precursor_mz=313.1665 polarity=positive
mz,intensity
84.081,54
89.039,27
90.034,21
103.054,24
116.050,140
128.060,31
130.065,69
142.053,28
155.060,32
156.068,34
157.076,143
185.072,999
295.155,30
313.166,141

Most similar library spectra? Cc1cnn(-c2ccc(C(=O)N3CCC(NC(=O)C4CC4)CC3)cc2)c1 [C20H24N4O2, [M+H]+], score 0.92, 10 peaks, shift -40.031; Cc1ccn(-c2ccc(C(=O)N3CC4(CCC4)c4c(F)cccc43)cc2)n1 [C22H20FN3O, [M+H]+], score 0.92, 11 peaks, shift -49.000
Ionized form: [M+H]+
What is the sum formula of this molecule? C17H20N4O2
To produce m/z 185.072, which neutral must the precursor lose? C6H12N2O
Assigned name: 4-(3-methyl-1H-pyrazol-1-yl)-N-(2-oxoazepan-3-yl)benzamide
Connectivity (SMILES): Cc1ccn(-c2ccc(C(=O)NC3CCCCNC3=O)cc2)n1
MS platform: Bruker timsTOF Pro 2
Which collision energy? stepped 20/40/60 eV
Collision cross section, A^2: 186.0
